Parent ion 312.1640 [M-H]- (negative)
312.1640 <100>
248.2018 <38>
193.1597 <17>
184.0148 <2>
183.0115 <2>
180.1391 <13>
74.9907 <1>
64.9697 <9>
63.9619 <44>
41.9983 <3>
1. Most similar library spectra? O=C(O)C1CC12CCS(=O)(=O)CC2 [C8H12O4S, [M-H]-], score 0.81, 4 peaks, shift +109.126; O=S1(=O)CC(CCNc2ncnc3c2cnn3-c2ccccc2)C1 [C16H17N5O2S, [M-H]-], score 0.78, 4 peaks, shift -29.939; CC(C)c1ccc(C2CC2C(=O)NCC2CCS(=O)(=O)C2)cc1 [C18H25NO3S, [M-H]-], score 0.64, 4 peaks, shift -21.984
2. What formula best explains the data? C16H27NO3S
3. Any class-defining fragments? 41.9983 = cyanate
4. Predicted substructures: amide; sulfone
5. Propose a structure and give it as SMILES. O=C(NC1CCS(=O)(=O)CC1)C1CCC2CCCCC2C1
6. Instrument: Orbitrap ID-X, MSn scans merged into one pseudo-MS2
7. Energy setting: merged NCE 20/40/45/60
